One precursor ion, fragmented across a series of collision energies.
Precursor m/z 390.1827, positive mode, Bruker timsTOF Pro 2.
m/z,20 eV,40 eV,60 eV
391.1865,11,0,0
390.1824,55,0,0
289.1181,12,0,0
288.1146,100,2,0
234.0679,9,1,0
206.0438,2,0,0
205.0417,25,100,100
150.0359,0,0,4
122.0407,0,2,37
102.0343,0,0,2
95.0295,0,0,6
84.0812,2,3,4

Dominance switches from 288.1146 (C15H15FN3O2+) to 205.0417 (C10H6FN2O2+) across the collision energy range.
Precursor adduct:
[M+H]+
For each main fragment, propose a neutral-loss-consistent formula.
288.1146 C15H15FN3O2+; 205.0417 C10H6FN2O2+
Q: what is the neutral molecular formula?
C20H24FN3O4
Which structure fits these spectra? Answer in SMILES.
c1(C(=O)N2CCC(OCC3CCCO3)CC2)nn(-c2ccccc2F)cc1O
Identify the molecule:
1-(2-fluorophenyl)-3-{4-[(oxolan-2-yl)methoxy]piperidine-1-carbonyl}-1H-pyrazol-4-ol
